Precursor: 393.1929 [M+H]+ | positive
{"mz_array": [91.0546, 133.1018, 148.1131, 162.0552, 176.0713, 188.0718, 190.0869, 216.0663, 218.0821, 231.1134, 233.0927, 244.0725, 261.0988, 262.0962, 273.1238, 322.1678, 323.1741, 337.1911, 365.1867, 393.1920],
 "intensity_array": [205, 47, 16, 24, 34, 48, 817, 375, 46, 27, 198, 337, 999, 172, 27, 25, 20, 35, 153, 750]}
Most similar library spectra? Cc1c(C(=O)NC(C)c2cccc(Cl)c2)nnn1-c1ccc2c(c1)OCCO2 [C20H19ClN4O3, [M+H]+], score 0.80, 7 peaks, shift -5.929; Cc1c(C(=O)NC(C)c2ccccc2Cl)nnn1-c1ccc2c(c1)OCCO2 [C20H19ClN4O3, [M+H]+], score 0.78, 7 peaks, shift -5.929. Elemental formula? C22H24N4O3. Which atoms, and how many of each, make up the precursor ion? C22H25N4O3+. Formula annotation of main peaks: 261.0988 C12H13N4O3+; 244.0725 C12H10N3O3+; 91.0546 C7H7+. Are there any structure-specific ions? 91.0546 = benzyl/tropylium. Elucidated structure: CCC(Cc1ccccc1)NC(=O)c1nnn(-c2ccc3c(c2)OCCO3)c1C. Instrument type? Bruker timsTOF Pro 2. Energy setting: 20 eV. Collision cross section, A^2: 199.1.
